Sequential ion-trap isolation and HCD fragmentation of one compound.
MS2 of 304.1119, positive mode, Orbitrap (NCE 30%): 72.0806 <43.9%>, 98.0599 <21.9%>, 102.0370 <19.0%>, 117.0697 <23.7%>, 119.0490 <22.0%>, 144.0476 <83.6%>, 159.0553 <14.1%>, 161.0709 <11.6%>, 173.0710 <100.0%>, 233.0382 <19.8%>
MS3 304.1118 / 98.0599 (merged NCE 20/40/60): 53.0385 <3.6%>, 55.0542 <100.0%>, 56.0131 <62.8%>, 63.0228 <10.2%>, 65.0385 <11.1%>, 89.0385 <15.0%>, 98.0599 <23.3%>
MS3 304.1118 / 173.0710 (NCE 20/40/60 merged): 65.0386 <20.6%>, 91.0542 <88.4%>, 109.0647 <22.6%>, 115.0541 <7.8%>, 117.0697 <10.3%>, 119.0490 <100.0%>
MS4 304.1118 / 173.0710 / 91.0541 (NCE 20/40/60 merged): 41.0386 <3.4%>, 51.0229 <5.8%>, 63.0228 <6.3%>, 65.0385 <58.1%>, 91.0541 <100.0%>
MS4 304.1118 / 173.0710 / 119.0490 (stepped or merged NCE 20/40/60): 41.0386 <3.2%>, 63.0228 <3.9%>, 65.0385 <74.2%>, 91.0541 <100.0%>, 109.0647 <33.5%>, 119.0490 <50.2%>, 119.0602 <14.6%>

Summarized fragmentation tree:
C15H18N3O2S+, minus C10H10N2OS gives C5H8NO+
{"adduct": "[M+H]+", "formula": "C15H17N3O2S", "smiles": "Cc1cccc(-c2nnc(SCC(=O)N3CCCC3)o2)c1"}
